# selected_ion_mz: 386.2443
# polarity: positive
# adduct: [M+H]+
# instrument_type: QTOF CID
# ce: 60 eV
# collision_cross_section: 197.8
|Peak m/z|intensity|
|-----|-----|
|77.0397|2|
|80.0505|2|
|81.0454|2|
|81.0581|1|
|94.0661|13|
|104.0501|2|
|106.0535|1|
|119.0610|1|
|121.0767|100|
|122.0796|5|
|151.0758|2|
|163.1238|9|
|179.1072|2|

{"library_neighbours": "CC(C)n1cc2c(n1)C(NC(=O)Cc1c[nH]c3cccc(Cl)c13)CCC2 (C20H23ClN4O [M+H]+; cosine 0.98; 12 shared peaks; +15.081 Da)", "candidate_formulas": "C22H31N3O3 (+1.3 ppm), C12H32FN9O2S (-3.5 ppm), C16H32N7O2P (+3.9 ppm), C17H37FNO5P (-6.0 ppm); 44 CHNOPSFCl formulas within 10 ppm", "formula": "C22H31N3O3", "rdbe": "9", "groups": "amide; methoxy; benzene ring; pyrazole", "smiles": "COc1ccc(C(C)(C)C(=O)NC2CCCc3cn(C(C)C)nc32)cc1OC"}
